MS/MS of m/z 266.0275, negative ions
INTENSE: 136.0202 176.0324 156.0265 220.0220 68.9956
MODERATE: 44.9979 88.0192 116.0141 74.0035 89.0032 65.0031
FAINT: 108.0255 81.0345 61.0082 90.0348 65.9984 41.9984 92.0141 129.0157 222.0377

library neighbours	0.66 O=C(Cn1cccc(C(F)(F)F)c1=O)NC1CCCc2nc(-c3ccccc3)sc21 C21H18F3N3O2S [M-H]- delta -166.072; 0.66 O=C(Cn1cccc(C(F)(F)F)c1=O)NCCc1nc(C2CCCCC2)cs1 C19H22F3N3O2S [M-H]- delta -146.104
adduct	[M+HCOO]-
neutral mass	221.0300
formula	C8H6F3NO3
fragments	176.0324 C7H5F3NO-; 156.0265 C7H4F2NO-; 136.0202 C7H3FNO-
smiles	O=C(O)c1cccn(CC(F)(F)F)c1=O
instrument	Orbitrap ID-X, MSn scans merged into one pseudo-MS2
collision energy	NCE 15/20/40/60 merged
